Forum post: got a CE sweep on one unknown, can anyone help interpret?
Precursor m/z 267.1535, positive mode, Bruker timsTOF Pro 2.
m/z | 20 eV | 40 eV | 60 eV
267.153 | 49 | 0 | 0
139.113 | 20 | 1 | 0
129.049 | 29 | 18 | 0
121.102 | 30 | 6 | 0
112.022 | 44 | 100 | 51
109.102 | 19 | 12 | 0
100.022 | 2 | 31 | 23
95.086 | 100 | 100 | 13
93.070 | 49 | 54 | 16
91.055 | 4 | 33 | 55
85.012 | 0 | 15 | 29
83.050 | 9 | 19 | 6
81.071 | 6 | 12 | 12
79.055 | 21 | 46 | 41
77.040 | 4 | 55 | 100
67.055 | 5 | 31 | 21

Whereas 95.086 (C7H11+) is the most intense fragment under gentle conditions, 77.040 (C6H5+) prevails under harsh ones.
1. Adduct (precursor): [M+H]+
2. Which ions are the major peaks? 139.113 C9H15O+, 129.049 C5H9N2S+, 121.102 C9H13+, 112.022 C5H6NS+, 109.102 C8H13+, 100.022 C4H6NS+, 95.086 C7H11+, 93.070 C7H9+
3. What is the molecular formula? C14H22N2OS
4. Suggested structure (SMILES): Cc1ncsc1CNC(C1CCOCC1)C1CC1
